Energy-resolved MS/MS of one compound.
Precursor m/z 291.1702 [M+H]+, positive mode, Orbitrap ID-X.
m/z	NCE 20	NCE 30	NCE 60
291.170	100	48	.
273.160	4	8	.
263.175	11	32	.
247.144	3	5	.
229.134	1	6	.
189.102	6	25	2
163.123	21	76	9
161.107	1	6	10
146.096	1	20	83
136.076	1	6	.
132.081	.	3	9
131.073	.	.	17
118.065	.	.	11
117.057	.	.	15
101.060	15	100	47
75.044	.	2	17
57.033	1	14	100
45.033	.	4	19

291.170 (C16H23N2O3+) is most intense at low collision energy but is overtaken by 57.033 (C3H5O+) at high collision energy.
Question: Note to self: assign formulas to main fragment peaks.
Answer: 263.175 C15H23N2O2+, 189.102 C11H13N2O+, 163.123 C10H15N2+, 146.096 C10H12N+, 131.073 C9H9N+, 118.065 C8H8N+, 117.057 C8H7N+, 101.060 C5H9O2+
Question: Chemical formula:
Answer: C16H22N2O3
Question: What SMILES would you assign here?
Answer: CC1OCCOC1C(=O)N1CCC(c2ccccn2)CC1
